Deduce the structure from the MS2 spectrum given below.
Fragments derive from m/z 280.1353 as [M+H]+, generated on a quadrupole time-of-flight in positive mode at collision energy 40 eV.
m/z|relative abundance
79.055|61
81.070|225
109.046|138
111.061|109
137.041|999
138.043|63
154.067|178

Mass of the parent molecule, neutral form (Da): 279.1271. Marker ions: 109.046 = fluorobenzyl. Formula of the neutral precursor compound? C15H18FNO3. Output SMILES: Cc1ccc(C(=O)NC2CCC(C(=O)O)CC2)c(F)c1.
